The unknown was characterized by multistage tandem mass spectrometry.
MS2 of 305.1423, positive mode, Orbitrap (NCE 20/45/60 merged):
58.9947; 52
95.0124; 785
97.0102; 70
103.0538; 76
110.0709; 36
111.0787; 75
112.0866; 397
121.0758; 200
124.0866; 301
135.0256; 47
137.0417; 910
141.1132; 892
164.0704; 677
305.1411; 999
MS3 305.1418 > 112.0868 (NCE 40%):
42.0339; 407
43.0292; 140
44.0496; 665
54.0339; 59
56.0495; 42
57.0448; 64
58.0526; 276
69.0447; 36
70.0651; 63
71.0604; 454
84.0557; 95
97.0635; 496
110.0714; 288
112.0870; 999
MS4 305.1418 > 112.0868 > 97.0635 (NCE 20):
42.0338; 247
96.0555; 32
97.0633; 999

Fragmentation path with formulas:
C15H21N4OS+ -(C10H11NOS)-> C5H10N3+ -(CH3)-> C4H7N3+
adduct	[M+H]+
formula	C15H20N4OS
smiles	CC(CNC(=O)C1CCCc2sccc21)c1nncn1C
